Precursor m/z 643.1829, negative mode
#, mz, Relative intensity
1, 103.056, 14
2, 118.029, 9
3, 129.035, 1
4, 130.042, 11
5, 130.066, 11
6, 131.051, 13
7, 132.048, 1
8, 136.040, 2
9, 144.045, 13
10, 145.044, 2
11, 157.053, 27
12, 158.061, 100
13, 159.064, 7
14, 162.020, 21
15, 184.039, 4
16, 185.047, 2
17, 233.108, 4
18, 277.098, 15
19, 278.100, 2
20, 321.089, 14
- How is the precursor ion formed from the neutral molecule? [2M-H]-
- Elemental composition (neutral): C18H14N2O4
- Determine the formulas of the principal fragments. 321.089 C18H13N2O4-; 277.098 C17H13N2O2-; 233.108 C16H13N2-; 162.020 C8H4NO3-; 158.061 C10H8NO-; 144.045 C9H6NO-; 130.066 C9H8N-; 118.029 C7H4NO-
- Suggested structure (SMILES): O=C(Cc1cc(-c2ccccc2)on1)Nc1cccc(C(=O)O)c1
- Which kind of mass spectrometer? Bruker timsTOF Pro 2
- CE: 60 eV
- Collision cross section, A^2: 244.0
